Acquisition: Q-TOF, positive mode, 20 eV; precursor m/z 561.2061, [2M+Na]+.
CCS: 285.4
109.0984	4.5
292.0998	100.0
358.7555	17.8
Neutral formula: C13H19NO3S
Structural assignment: O=S(=O)(c1cc(OC)c(C)cc1C)N1CCCC1
